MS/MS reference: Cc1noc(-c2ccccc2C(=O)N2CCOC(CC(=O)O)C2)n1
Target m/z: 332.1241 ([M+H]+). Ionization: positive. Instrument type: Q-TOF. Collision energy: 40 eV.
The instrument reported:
(90.035,5) C6H4N+, (102.035,14) C7H4N+, (130.030,97) C8H4NO+, (131.061,6) C8H7N2+, (159.056,3) C9H7N2O+, (187.051,100) C10H7N2O2+
Ion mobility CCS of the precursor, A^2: 171.8
